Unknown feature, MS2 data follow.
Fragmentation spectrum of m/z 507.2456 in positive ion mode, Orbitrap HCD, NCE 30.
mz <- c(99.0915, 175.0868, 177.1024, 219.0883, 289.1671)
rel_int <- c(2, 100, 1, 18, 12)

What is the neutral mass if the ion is [M+H]+? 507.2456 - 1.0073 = 506.2383 Da.
formula_candidates=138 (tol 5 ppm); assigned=C25H30N8O4; error=-1.3 ppm; rdbe=15
Product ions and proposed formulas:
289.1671 C15H21N4O2+, loss of C10H10N4O2
219.0883 C10H11N4O2+, loss of C15H20N4O2
175.0868 C10H11N2O+, loss of C15H20N6O3
Proposed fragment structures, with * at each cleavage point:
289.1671 *N1CCCc2cc(CN3CCN(C)CC3=O)c(C=O)nc21
219.0883 *C(=O)Nc1cc(NCCOC)c(C#N)cn1
175.0868 *Cc1cc2c(nc1C=O)N(*)CCC2
Identity: Roblitinib, C25H30N8O4, structure C(=O)c1nc2c(cc1CN1CCN(C)CC1=O)CCCN2C(=O)Nc1cc(NCCOC)c(C#N)cn1.
